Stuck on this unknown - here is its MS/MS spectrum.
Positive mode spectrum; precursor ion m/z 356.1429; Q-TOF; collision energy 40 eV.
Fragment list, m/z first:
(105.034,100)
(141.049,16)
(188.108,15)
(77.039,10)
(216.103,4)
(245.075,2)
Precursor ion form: [M+H]+. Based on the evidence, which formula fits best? C19H21N3O2S. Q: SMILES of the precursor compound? C1CC(C(=O)Nc2nc(C3CC3)cs2)CN(C(=O)c2ccccc2)C1.
